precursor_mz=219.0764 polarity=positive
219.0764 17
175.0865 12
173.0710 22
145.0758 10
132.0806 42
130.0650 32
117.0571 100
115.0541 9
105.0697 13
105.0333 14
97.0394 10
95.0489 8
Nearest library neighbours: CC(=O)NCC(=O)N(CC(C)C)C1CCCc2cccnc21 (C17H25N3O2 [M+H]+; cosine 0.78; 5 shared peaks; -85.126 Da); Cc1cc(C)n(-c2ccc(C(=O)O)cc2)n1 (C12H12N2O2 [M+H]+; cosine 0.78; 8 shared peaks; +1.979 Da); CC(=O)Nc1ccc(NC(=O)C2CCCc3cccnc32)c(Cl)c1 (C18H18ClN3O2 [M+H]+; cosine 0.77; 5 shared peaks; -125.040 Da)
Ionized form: [M+H]+
Neutral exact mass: 218.0691
What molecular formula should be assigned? C11H10N2O3
Major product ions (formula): 175.0865 C10H11N2O+, 173.0710 C10H9N2O+, 105.0333 C7H5O+
Neutral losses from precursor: CO2 (carbon dioxide) to 175.0865, CH2O2 (formic acid (or H2O + CO)) to 173.0710
Structurally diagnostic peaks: 105.0333 = benzoyl
Which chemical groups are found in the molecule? carboxylic acid; benzene ring; imidazole
SMILES: Cc1c[nH]c(=O)n1-c1ccc(C(=O)O)cc1
Instrument: Orbitrap ID-X
Energy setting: NCE 45%
